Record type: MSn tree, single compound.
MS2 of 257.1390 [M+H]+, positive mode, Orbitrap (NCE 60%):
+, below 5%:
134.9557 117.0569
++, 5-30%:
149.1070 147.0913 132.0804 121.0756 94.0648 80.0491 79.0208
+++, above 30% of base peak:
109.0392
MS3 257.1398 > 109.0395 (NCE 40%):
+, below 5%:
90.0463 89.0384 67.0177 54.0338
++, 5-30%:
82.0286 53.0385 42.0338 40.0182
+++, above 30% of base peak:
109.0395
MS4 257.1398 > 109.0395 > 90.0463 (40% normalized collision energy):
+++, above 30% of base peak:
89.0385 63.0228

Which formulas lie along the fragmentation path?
C14H17N4O+ -(C9H12N2)-> C5H5N2O+
FORMULA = C14H16N4O
SMILES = Cc1[nH]ncc1C(=O)N1CCCC1c1cccnc1
